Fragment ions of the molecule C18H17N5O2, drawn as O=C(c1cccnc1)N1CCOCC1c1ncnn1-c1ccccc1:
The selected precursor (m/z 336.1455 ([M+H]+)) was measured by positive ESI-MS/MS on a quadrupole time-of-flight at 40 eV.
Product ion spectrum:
small:
149.0716; 161.0716; 188.0826; 191.0824
medium:
146.0723
large:
78.0352; 106.0297
